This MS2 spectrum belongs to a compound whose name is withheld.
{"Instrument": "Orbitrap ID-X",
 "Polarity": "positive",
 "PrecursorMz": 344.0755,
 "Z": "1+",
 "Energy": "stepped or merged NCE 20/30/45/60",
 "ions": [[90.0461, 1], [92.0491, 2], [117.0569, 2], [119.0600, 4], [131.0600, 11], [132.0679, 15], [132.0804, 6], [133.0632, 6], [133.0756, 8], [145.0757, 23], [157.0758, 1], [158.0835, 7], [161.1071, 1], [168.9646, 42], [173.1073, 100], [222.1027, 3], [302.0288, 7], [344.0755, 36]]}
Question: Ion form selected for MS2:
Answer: [M+H]+
Question: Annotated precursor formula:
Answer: C17H19BrN3+
Question: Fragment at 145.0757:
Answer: C9H9N2+
Question: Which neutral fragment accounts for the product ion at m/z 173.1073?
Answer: C6H6BrN
Question: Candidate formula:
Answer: C17H18BrN3
Question: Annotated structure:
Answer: CCCn1c(CNc2ccc(Br)cc2)nc2ccccc21
